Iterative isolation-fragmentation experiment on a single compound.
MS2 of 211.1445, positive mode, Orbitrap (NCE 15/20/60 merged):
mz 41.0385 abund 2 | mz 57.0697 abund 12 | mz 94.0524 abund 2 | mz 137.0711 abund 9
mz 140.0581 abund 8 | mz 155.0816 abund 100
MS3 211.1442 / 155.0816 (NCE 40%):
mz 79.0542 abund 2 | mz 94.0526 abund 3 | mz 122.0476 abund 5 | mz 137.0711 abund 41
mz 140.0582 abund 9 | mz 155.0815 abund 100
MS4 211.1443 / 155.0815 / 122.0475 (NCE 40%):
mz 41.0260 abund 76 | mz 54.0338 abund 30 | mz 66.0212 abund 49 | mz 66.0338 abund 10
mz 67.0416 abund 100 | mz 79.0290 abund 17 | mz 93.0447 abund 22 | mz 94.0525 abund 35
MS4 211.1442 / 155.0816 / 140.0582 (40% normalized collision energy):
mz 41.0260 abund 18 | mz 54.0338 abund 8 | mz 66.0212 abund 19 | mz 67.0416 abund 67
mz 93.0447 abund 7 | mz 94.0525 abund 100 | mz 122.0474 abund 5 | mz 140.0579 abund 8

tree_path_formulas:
C11H19N2O2+, minus C4H8 gives C7H11N2O2+, minus CH5O gives C6H6N2O+
C11H19N2O2+, minus C4H8 gives C7H11N2O2+, minus CH3 gives C6H8N2O2+
Q: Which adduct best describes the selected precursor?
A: [M+H]+
Q: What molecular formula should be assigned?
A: C11H18N2O2
Q: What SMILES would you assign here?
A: CC(C)c1cc(C(=O)O)nn1C(C)(C)C
